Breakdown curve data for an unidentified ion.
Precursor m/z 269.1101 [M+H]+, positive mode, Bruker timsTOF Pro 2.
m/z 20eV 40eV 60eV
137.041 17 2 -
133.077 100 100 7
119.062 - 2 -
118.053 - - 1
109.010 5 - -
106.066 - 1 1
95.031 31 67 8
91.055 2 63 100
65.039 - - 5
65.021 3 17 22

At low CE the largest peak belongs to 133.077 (C8H9N2+); by high CE, 91.055 (C7H7+) is largest.
Formula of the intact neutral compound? C13H14F2N2O2
Top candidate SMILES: Cc1ccc(-c2noc(CCOCC(F)F)n2)cc1
